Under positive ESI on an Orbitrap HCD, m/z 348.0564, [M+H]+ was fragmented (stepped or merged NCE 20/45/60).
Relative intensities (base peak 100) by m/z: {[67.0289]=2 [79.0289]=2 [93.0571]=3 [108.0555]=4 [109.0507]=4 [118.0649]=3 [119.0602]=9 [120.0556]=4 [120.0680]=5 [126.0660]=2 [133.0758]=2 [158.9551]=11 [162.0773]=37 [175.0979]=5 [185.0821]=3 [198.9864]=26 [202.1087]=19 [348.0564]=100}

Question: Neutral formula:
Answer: C13H14BrN7
Question: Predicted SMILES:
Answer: Cc1cc(N2CC(Cn3cc(Br)cn3)C2)n2ncnc2n1
